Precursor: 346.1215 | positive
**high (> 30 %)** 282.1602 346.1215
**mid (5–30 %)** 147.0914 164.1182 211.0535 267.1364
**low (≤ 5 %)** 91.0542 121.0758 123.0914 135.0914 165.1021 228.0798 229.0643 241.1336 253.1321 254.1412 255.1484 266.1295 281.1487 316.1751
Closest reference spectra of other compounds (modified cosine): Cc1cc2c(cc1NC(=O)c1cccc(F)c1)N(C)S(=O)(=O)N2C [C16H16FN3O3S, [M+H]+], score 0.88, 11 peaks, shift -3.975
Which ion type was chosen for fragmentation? [M+H]+
Give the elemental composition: C17H19N3O3S
Write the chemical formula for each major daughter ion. 282.1602 C17H20N3O+, 267.1364 C16H17N3O+, 147.0914 C9H11N2+
Molecular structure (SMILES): c1(CC(=O)Nc2cc3c(cc2C)N(C)S(=O)(=O)N3C)ccccc1
MS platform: Orbitrap ID-X
Which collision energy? 20% (normalized)
